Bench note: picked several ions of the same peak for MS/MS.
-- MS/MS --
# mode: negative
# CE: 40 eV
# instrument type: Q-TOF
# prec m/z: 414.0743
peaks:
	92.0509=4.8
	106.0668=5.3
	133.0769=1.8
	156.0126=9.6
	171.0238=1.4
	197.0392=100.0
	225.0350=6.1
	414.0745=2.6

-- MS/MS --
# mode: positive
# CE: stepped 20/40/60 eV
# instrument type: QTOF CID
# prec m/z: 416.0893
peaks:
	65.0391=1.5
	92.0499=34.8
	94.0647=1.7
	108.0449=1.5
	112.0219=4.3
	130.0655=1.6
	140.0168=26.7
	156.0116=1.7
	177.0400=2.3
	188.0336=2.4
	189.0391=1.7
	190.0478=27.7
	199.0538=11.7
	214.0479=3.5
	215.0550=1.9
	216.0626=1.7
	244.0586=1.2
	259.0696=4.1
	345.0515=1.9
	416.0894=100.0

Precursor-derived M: 415.0816 from 414.0743 as [M-H]-, 415.0820 from 416.0893 as [M+H]+.
FORMULA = C17H16F3N3O4S
FRAGMENTS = from the [M+H]+ precursor, 199.0538 C8H11N2O2S+, 190.0478 C8H7F3NO+, 140.0168 C6H6NOS+, 112.0219 C5H6NS+, 92.0499 C6H6N+
SMILES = FC(F)(F)Oc1cccc(N2CCC(NS(=O)(=O)c3ccc(C)nc3)C2=O)c1
